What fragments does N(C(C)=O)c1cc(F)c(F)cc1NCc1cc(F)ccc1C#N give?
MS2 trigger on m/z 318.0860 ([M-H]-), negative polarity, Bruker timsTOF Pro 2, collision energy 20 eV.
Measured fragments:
S (30-100%) | 276.0750 [C14H9F3N3-], 318.0851 [C16H11F3N3O-]
M (5-30%) | 120.0250 [C7H3FN-], 134.0405 [C8H5FN-], 153.0268 [C7H3F2N2-], 155.0422 [C7H5F2N2-], 184.0447, 197.0527 [C9H7F2N2O-], 259.0486 [C14H6F3N2-], 291.0749 [C15H10F3N2O-], 300.0749 [C16H9F3N3-]
W (0-5%) | 179.0422 [C9H5F2N2-], 229.0576 [C13H7F2N2-], 256.0689 [C14H8F2N3-], 280.0688 [C16H8F2N3-]
